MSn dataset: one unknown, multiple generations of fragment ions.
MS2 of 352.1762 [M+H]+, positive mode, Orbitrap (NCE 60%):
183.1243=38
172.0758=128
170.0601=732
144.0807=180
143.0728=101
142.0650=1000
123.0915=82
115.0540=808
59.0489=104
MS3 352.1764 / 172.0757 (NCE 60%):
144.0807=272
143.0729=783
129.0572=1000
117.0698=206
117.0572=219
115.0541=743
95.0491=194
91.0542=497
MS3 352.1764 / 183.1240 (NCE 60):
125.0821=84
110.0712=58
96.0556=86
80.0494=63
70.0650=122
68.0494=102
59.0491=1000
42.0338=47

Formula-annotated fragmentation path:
C19H22N5O2+, minus C8H12N4O gives C11H10NO+
C19H22N5O2+, minus C11H7NO gives C8H15N4O+
Question: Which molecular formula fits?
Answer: C19H21N5O2
Question: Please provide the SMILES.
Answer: COCCn1nnc2c1CCN(C(=O)c1cnc3ccccc3c1C)C2
